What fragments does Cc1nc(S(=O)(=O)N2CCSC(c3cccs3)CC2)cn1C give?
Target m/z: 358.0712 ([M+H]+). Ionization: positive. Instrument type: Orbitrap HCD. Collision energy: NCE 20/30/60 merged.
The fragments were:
- INTENSE [30-100%]: 123.0262, 177.0329, 248.0521
- MODERATE [5-30%]: 42.0337, 44.9792, 79.0539, 88.0213, 95.0601, 109.0759, 144.0351, 184.0904, 188.0489, 358.0712
- FAINT [0-5%]: 59.9900, 128.0402, 129.0480
